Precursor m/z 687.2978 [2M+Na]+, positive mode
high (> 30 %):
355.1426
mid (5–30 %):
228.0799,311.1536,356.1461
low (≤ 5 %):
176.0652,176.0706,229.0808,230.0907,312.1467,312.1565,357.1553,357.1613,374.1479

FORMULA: C18H21FN2O3
FRAGMENTS: 355.1426 C18H21FN2NaO3+; 311.1536 C17H21FN2NaO+; 228.0799 C12H12FNNaO+
GROUPS: carboxylic acid, amide, tertiary amine, benzene ring, pyrrolidine, aryl fluoride
SMILES: O=C(O)C1CCC(C(=O)N2CCc3ccc(F)cc3C2)N1C1CC1
INSTRUMENT: Bruker timsTOF Pro 2
COLLISION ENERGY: stepped 20/40/60 eV
CCS: 252.4
